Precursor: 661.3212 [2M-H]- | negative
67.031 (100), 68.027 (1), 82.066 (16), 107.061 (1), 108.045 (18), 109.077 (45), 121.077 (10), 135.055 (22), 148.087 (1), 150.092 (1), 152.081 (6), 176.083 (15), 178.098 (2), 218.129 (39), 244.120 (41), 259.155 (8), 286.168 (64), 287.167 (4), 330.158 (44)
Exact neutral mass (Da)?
331.1644
Formula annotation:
C16H21N5O3
What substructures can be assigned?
carboxylic acid, amide, piperidine, pyrazole
Top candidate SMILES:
CCCn1nccc1C(=O)N1CCC(n2cc(C(=O)O)cn2)CC1
MS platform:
Bruker timsTOF Pro 2
Energy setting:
60 eV
Collision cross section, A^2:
259.4
